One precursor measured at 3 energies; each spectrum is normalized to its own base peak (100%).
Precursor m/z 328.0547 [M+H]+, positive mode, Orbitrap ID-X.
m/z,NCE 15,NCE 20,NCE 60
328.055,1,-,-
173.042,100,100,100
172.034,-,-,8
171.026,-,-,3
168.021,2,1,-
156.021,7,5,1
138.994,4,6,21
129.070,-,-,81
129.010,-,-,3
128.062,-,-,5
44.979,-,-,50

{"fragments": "173.042 C11H9S+, 138.994 C7H4ClO+", "formula": "C18H14ClNOS", "smiles": "O=C(NCc1ccccc1-c1ccsc1)c1cccc(Cl)c1"}
